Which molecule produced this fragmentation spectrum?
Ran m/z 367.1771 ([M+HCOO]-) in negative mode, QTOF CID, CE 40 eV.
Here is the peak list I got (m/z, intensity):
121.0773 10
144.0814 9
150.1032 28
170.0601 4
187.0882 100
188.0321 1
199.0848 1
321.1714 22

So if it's [M+HCOO]-, the molecule itself is 367.1771 - 44.9982 = 322.1789 Da.
Elemental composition C19H22N4O (-1.4 ppm, RDBE 11), picked from 22 formulas within 10 ppm.
Reading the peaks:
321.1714 C19H21N4O-, loss of formic acid from the adduct (CH2O2)
187.0882 C11H11N2O-, loss of C9H12N2O2
150.1032 C8H12N3-, loss of C12H11NO3
144.0814 C10H10N-, loss of C10H13N3O3
121.0773 C7H9N2-, loss of C13H14N2O3
Annotation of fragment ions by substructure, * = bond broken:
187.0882 *NC(=O)Cc1c[nH]c2c(C)cccc12
150.1032 *NCc1[nH]nc2c1CCCC2
144.0814 *Cc1c[nH]c2c(C)cccc12
121.0773 *c1[nH]nc2c1CCCC2
Compound: Cc1cccc2c(CC(=O)NCc3[nH]nc4c3CCCC4)c[nH]c12; Formula: C19H22N4O
